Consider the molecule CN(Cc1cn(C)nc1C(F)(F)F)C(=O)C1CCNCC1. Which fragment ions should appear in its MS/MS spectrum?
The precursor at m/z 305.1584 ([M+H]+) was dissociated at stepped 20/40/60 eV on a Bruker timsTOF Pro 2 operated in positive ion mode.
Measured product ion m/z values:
strong (>30%): 163.049 [C6H6F3N2+] 305.159 [C13H20F3N4O+] 112.077 [C6H10NO+] 194.091 [C7H11F3N3+]
medium (5-30%): 84.082 [C5H10N+] 94.066
weak (<5%): 141.103 [C7H13N2O+]
